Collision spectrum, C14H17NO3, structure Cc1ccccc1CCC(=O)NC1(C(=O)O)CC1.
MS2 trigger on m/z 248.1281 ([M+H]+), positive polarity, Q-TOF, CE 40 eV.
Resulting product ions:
above 30% of base peak: 135.0436
5-30%: 77.0395 [C6H5+]; 92.0254 [C6H4O+]; 136.0532
CCS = 155.3
